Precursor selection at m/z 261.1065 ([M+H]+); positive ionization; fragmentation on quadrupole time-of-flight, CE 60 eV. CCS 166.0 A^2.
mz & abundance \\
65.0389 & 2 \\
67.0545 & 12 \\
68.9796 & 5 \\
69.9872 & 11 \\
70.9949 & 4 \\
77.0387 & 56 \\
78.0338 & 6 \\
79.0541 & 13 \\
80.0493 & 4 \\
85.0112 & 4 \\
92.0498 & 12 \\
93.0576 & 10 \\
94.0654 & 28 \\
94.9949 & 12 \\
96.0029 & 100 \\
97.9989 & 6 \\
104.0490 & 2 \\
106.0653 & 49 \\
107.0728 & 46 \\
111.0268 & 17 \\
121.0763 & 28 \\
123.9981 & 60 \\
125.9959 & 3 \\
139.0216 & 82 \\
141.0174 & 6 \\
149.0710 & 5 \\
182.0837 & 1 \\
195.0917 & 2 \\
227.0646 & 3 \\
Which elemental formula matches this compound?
C14H16N2OS
Which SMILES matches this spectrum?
CCc1ccc(C(=O)NCc2ccc(C)nc2)s1
